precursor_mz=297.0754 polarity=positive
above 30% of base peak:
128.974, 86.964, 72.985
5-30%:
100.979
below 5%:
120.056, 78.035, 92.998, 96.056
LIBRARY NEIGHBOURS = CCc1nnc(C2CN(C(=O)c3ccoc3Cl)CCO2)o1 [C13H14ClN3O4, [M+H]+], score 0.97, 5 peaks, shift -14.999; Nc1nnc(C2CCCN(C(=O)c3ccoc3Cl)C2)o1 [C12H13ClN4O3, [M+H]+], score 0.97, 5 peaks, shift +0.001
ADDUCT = [M+H]+
FORMULA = C12H13ClN4O3
SMILES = COC1CC(c2ncn[nH]2)N(C(=O)c2ccoc2Cl)C1
INSTRUMENT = Bruker timsTOF Pro 2
COLLISION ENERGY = 60 eV
CCS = 161.1
